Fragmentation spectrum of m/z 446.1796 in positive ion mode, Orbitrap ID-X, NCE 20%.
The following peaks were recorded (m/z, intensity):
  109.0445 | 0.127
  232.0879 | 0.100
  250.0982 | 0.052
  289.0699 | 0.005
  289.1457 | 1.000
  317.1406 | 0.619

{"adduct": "[M+H]+", "neutral_mass": "445.1726", "precursor_ion": "C22H23F3N5O2+", "fragments": "317.1406 C16H18FN4O2+, 289.1457 C15H18FN4O+, 232.0879 C12H11FN3O+, 109.0445 C7H6F+", "diagnostic_ions": "109.0445 = fluorobenzyl", "formula": "C22H22F3N5O2", "rdbe": "13", "groups": "amide; benzene ring; aryl fluoride", "smiles": "CCc1c(C(=O)N(CC)CC(=O)Nc2c(F)cccc2F)nnn1Cc1ccc(F)cc1"}
